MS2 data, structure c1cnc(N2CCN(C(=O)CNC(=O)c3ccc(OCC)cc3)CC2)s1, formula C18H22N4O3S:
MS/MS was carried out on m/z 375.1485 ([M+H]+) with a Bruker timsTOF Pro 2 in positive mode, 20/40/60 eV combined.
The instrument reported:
375.150 : 11
206.082 : 21
172.072 : 5
170.076 : 91
149.060 : 100
127.033 : 12
121.029 : 94
93.034 : 17
65.039 : 2
Ion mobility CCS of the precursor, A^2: 183.4
